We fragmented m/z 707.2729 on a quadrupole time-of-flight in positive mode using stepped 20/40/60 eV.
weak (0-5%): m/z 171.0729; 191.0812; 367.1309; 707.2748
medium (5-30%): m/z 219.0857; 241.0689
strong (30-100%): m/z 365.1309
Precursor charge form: [2M+Na]+. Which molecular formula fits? C14H17F3N6O. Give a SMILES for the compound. FC(F)(F)Cc1nnc2n1CCN(Cc1noc(C3CCC3)n1)C2.
